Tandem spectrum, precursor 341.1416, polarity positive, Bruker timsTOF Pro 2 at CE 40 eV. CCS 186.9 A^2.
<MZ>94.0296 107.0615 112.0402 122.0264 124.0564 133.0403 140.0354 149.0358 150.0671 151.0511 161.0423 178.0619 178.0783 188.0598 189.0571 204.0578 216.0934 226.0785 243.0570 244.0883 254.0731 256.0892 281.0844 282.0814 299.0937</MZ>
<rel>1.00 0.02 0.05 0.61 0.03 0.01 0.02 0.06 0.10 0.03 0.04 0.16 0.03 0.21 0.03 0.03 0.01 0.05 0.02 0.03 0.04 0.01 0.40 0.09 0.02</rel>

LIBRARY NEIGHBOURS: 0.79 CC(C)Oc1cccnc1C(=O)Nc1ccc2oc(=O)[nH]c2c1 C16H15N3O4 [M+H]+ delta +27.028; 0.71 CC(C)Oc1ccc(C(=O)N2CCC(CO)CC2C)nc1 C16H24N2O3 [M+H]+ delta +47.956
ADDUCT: [M+H]+
CANDIDATE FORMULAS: C17H24O5S (-0.4 ppm), C12H25ClN4O3S (+2.2 ppm), C18H17FN4O2 (+2.3 ppm), C14H25FO6S (-3.7 ppm), C17H21FO6 (+6.2 ppm); 60 CHNOPSFCl formulas within 10 ppm
FORMULA: C18H17FN4O2
SMILES: CC(C)Oc1cccc(C(=O)Nc2cnn(-c3ccccc3F)c2)n1
